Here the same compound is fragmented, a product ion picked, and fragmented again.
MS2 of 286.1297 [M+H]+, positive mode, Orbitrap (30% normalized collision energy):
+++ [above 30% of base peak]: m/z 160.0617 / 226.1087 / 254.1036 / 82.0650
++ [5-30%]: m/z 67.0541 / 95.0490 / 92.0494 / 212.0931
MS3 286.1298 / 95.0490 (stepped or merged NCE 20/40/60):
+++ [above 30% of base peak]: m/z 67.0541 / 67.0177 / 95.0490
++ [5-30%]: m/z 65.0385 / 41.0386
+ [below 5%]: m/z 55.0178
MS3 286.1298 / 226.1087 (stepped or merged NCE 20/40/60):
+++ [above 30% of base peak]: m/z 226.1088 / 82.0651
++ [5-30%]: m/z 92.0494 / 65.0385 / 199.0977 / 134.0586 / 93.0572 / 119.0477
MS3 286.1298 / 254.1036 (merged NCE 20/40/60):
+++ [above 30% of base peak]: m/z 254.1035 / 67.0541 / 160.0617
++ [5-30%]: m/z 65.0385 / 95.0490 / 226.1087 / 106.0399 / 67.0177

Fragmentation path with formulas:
C14H16N5O2+, minus C2H4O2 gives C12H12N5+
C14H16N5O2+, minus CH4O gives C13H12N5O+
{"formula": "C14H15N5O2", "smiles": "C(c1nc(-c2cccn3ncnc23)no1)C1(COC)CC1"}
